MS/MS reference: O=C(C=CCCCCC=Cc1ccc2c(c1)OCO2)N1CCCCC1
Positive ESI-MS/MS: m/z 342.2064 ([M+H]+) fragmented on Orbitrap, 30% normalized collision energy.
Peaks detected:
Weak (≤ 5 %): 187.076 [C12H11O2+] 189.091 [C12H13O2+] 107.085 [C8H11+] 171.117 [C13H15+] 157.065 [C11H9O+] 173.060 [C11H9O2+] 175.076 [C11H11O2+] 79.054 [C6H7+] | Medium (5–30 %): 161.060 [C10H9O2+] 98.096 [C6H12N+] 199.112 [C14H15O+] 84.081 [C5H10N+] 69.070 [C5H9+] 220.170 [C14H22NO+] 131.049 [C9H7O+] | Strong (> 30 %): 135.044 [C8H7O2+] 86.096 [C5H12N+] 342.207 [C21H28NO3+] 229.123 [C15H17O2+] 112.076 [C6H10NO+]
